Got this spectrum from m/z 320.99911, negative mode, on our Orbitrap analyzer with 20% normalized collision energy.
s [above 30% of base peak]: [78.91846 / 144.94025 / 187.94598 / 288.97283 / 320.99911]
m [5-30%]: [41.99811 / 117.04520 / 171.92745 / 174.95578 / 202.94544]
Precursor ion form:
[M-H]-
Write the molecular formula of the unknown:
C12H11BrN4O2
Deduced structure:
COc1ccccc1C=NNC(=O)c1[nH]ncc1Br
